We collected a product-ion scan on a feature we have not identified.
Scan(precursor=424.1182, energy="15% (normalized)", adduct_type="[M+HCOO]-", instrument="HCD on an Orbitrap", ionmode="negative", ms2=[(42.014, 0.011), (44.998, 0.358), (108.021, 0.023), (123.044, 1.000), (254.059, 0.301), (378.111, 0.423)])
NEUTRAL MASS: 379.1202
PRECURSOR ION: C18H22N3O7S-
FORMULA: C17H21N3O5S
RDBE: 9
GROUPS: lactam, methoxy, sulfonamide, benzene ring
SMILES: COc1ccccc1OCCNS(=O)(=O)c1cc2n(c1)CCCNC2=O
